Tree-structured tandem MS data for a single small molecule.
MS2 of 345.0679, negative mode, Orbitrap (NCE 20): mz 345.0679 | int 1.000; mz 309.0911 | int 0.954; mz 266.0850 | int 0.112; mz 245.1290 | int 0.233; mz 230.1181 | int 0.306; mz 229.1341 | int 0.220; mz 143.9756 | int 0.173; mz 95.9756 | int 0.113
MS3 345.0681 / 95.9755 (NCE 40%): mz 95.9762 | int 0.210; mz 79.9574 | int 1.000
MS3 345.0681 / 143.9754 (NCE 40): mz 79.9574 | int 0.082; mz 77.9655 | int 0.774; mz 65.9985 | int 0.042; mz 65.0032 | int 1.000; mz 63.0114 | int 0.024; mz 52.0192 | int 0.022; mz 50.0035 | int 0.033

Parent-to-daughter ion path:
C14H18ClN2O4S-, minus C10H16ClNO gives C4H2NO3S-
Adduct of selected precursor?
[M-H]-
Suggest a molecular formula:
C14H19ClN2O4S
Structure, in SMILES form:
CC(NC(=O)c1cc(S(N)(=O)=O)c(Cl)o1)C1CC2CCC1C2
